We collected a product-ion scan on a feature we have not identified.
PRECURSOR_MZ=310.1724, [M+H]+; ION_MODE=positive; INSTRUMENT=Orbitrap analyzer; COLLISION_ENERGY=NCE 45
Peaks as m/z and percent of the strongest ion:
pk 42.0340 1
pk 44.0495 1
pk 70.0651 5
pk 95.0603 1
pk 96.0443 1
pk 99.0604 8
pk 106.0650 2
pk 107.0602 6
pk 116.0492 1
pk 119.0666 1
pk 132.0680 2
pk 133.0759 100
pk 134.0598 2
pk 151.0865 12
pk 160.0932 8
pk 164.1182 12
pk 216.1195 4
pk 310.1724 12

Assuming [M+H]+, subtracting the adduct gives 310.1724 - 1.0073 = 309.1651 Da for the neutral.
Considering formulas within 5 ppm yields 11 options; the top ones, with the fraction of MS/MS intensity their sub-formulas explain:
C16H21F2N3O -0.5 ppm, 100%
C19H20FN3 +3.2 ppm, 83%
C11H19N9O2 -3.4 ppm, 87%
C13H22F3N3O2 -4.2 ppm, 19%
C9H18F3N9 +4.5 ppm, 28%
Fragment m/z 99.0604 (C6H8F+) is derivable from C16H21F2N3O only; C11H19N9O2 lacks the atoms for it.
The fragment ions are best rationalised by C16H21F2N3O (delta -0.5 ppm, RDBE 7).
Sub-formulas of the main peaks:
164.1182 C9H14N3+, loss of C7H8F2O
160.0932 C8H12F2N+, loss of C8H10N2O
151.0865 C8H11N2O+, loss of C8H11F2N
133.0759 C8H9N2+, loss of C8H13F2NO
99.0604 C6H8F+, loss of C10H14FN3O
Which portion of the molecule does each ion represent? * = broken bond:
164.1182 *N(C)C1CN(c2ccccn2)C1
133.0759 *C1CN(c2ccccn2)C1
Identified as CN(C(=O)C1CCC(F)(F)CC1)C1CN(c2ccccn2)C1 (molecular formula C16H21F2N3O).
